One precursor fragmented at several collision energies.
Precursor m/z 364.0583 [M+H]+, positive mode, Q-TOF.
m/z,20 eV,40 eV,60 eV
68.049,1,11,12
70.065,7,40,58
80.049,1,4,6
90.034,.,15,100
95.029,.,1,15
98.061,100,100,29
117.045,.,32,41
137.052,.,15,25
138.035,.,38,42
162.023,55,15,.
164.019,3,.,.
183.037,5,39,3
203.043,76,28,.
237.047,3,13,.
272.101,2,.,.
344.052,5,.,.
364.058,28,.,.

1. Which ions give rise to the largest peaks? 237.047 C11H7F2N2O2+, 203.043 C8H6F3N2O+, 183.037 C8H5F2N2O+, 117.045 C7H5N2+, 70.065 C4H8N+, 68.049 C4H6N+
2. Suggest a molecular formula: C13H12F3N3O4S
3. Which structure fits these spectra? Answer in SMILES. CN1CCC(c2nc(-c3ccccc3OC(F)(F)F)no2)S1(=O)=O
